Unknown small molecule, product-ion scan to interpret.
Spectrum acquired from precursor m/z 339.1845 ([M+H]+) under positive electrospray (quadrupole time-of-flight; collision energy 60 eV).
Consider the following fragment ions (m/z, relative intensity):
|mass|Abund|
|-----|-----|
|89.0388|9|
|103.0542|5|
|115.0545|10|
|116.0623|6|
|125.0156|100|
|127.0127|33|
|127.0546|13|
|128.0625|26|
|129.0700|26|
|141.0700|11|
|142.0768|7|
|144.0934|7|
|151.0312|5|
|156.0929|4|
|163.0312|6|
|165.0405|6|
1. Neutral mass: 338.1761
2. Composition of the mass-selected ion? C18H28ClN2O2+
3. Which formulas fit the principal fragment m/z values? 129.0700 C10H9+, 128.0625 C10H8+, 125.0156 C7H6Cl+
4. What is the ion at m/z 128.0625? C10H8+
5. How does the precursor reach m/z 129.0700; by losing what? C8H19ClN2O2
6. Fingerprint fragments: 125.0156 = chlorobenzyl
7. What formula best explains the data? C18H27ClN2O2
8. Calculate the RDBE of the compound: 6
9. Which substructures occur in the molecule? amide; secondary amine; benzene ring; aryl chloride
10. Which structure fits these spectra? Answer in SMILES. CCCNC(=O)C(C)NCC1(c2cccc(Cl)c2)CCOCC1
11. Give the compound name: 2-({[4-(3-chlorophenyl)oxan-4-yl]methyl}amino)-N-propylpropanamide
